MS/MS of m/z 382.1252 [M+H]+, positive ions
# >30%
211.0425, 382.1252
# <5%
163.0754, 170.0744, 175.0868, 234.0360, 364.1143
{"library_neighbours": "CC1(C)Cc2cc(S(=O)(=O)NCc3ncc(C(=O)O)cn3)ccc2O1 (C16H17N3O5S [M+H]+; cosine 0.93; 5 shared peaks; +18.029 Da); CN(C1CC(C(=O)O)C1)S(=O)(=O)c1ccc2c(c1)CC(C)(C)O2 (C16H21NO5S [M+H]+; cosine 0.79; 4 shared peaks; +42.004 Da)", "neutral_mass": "381.1181", "candidate_formulas": "C17H23N3O3S2 (-0.4 ppm), C17H20F5NOS (-1.7 ppm), C14H21F2N3O5S (+2.4 ppm), C10H20F4N5O4P (-2.6 ppm), C10H21F2N3O10 (-4.1 ppm); 63 CHNOPSFCl formulas within 5 ppm", "formula": "C17H23N3O3S2", "fragments": "364.1143 C17H22N3O2S2+, 211.0425 C10H11O3S+", "smiles": "n1nc(CNS(=O)(=O)c2ccc3c(c2)CC(C)(C)O3)sc1C(C)(C)C", "instrument": "Orbitrap ID-X", "collision_energy": "20% (normalized)"}
